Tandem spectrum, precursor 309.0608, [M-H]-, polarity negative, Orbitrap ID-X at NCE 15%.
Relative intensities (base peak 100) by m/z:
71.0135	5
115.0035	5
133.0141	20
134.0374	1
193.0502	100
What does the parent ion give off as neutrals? C10H8O3 (a feruloyl unit) to 133.0141
Suggest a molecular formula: C14H14O8
Natural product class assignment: Shikimates and Phenylpropanoids > Phenylpropanoids (C6-C3)
Connectivity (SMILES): COc1cc(C=CC(=O)OC(CC(=O)O)C(=O)O)ccc1O
Chemical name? feruloyl malate
